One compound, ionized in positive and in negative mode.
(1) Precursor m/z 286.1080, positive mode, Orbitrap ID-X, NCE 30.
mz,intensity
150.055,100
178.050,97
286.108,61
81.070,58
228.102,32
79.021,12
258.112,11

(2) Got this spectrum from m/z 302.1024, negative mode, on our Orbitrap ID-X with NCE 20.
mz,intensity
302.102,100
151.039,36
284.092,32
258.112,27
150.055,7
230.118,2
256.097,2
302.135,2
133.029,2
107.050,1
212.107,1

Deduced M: 303.1113 from 286.1080 as [M+H-H2O]+; 303.1097 from 302.1024 as [M-H]-.
formula: C16H17NO5
fragments: from the [M+H-H2O]+ precursor, 258.112 C15H16NO3+, 228.102 C14H14NO2+, 178.050 C9H8NO3+, 150.055 C8H8NO2+, 81.070 C6H9+
smiles: Cc1cc2c(cc1NC(=O)C1CC=CCC1C(=O)O)OCO2
